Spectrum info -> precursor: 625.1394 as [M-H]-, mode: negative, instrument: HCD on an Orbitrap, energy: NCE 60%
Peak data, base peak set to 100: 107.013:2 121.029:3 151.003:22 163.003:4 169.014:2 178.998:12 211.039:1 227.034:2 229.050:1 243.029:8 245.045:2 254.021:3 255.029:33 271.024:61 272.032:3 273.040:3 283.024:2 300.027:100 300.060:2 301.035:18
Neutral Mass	626.1483
Formula	C27H30O17
Rdbe	13
Groups	phenol, alcohol, glycoside, benzene ring
Smiles	O=c1c(OC2OC(COC3OC(CO)C(O)C(O)C3O)C(O)C(O)C2O)c(-c2ccc(O)c(O)c2)oc2cc(O)cc(O)c12
Name	Quercetin 3-gentiobioside
Reported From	Vicia faba, Vachellia tortilis, Arnica viscosa, among others
